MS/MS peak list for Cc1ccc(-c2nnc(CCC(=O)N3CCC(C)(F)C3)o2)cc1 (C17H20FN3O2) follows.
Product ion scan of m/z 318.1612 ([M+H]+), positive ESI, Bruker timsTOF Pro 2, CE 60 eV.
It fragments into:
>30%: [91.0544 [C7H7+], 118.0654 [C8H8N+], 119.0495 [C8H7O+]]
5-30%: [84.0808 [C5H10N+], 115.0548, 117.0575, 117.0701, 130.0665 [C6H9FNO+], 144.0809, 145.0794, 159.0918 [C10H11N2+]]
<5%: [65.0388 [C5H5+], 132.0816 [C6H11FNO+], 133.0759 [C8H9N2+], 158.0972 [C8H13FNO+], 161.0712 [C9H9N2O+]]
